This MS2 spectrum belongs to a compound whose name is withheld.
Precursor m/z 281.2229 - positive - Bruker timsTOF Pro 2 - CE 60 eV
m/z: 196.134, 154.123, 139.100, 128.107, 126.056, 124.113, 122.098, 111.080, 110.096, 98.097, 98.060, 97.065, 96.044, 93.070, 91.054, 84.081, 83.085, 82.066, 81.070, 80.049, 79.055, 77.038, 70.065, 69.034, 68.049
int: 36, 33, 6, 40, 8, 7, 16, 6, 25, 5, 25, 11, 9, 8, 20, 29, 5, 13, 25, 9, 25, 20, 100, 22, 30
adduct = [M+H]+
precursor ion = C16H29N2O2+
diagnostic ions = 70.065 = pyrrolinium (proline/pyrrolidine immonium)
formula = C16H28N2O2
groups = amide; tertiary amine; pyrrolidine
smiles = CC(C)CN1CCC(C(=O)N2CCC3(CCOC3)C2)C1
